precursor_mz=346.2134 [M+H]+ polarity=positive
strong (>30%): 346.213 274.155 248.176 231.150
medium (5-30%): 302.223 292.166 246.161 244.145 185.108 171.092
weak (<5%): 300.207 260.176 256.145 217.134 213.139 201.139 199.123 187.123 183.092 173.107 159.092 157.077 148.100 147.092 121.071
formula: C19H27N3O3
fragments: 302.223 C18H28N3O+; 274.155 C15H20N3O2+; 248.176 C14H22N3O+; 246.161 C14H20N3O+; 231.150 C14H19N2O+
smiles: O=C(OCC1CC1)N1CCC(c2nccc(C3CCOCC3)n2)CC1
instrument: Bruker timsTOF Pro 2
collision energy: 20/40/60 eV combined
ccs: 182.4
